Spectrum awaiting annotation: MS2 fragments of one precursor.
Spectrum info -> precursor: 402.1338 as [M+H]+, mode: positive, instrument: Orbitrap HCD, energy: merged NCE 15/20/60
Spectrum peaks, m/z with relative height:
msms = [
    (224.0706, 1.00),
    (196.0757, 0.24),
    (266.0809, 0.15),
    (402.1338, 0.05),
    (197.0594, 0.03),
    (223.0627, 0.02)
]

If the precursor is [M+H]+, then M = 402.1338 - 1.0073 = 401.1265 Da.
Neutral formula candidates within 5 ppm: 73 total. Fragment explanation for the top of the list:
C24H19NO5 +0.5 ppm, 100%
C17H19N7O3S -1.2 ppm, 100%
C21H20FNO6 -2.3 ppm, 100%
Candidate C24H19NO5 preferred (+0.5 ppm, RDBE 16); candidates such as C17H19N7O3S achieve the same coverage only with more heteroatom kinds.
Peak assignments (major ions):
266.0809 C16H12NO3+, loss of C8H8O2
224.0706 C14H10NO2+, loss of C10H10O3
196.0757 C13H10NO+, loss of C11H10O4
Identification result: Oxyphenisatin acetate (C24H19NO5) with SMILES CC(=O)Oc1ccc(C2(c3ccc(OC(C)=O)cc3)C(=O)Nc3ccccc32)cc1.
Isomers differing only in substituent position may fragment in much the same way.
